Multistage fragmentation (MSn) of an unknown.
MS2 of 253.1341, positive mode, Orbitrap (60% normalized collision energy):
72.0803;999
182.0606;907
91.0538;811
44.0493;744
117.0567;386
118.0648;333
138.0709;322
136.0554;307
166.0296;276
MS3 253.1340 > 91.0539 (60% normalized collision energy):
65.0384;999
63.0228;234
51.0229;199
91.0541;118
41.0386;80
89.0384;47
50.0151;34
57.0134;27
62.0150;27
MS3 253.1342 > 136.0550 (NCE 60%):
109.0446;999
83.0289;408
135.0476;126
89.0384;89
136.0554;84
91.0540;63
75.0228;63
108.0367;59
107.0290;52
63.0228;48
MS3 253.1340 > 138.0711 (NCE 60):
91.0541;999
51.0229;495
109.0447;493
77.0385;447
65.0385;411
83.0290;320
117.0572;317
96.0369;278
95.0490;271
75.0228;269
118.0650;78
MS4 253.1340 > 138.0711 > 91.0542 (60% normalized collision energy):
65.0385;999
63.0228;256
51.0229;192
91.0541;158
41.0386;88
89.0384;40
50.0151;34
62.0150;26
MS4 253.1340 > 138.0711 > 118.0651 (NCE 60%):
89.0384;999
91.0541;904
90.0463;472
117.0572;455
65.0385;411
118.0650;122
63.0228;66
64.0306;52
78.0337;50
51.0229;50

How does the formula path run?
C13H18FN2O2+ -(C5H11NO2)-> C8H7FN+
C13H18FN2O2+ -(C5H9NO2)-> C8H9FN+ -(CH2FN)-> C7H7+
C13H18FN2O2+ -(C5H9NO2)-> C8H9FN+ -(FH)-> C8H8N+
Adduct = [M+H]+
Formula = C13H17FN2O2
Smiles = CCN1CCN(c2ccc(C(=O)O)cc2F)CC1
